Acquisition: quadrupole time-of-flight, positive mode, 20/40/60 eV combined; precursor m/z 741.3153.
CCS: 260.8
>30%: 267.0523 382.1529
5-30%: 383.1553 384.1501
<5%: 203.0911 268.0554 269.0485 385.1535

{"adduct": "[2M+Na]+", "neutral_mass": "359.1627", "formula": "C14H25N5O4S", "smiles": "COCc1nc2n(n1)CCCC2NS(=O)(=O)N1CC(C)OC(C)C1"}
